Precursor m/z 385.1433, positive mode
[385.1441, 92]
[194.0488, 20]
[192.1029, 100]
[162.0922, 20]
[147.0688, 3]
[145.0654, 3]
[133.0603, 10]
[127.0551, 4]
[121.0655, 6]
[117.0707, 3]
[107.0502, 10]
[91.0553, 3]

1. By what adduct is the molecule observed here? [M+H]+
2. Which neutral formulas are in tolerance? C20H21ClN4O2 (+1.9 ppm), C20H23F3O2S (-2.8 ppm), C18H22F6S (+3.6 ppm); 128 CHNOPSFCl formulas within 10 ppm
3. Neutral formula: C20H21ClN4O2
4. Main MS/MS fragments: 194.0488 C9H9ClN3+; 192.1029 C11H14NO2+; 162.0922 C10H12NO+; 121.0655 C8H9O+; 107.0502 C7H7O+
5. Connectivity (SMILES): c1cc(-c2nnc(CN3CCOC(c4cccc(O)c4)C3)n2C)ccc1Cl
6. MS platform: Bruker timsTOF Pro 2
7. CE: stepped 20/40/60 eV
8. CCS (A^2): 192.4
